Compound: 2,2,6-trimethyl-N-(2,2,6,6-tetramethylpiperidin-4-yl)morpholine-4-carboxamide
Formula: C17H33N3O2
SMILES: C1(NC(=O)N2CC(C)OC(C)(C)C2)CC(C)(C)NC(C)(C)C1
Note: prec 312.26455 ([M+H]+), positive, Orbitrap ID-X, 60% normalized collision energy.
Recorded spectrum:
157.07547   22
156.10147   90 [C8H14NO2+]
130.12225   45 [C7H16NO+]
123.11650   68 [C9H15+]
122.05969   81 [C7H8NO+]
112.11169   58 [C7H14N+]
110.05972   27 [C6H8NO+]
95.08510   31 [C7H11+]
84.08041   82 [C5H10N+]
84.04403   105 [C4H6NO+]
81.06951   133 [C6H9+]
73.06446   240 [C4H9O+]
67.05390   32 [C5H7+]
58.06491   999 [C3H8N+]
56.01286   61 [C2H2NO+]
55.05399   84 [C4H7+]
42.03367   26 [C2H4N+]
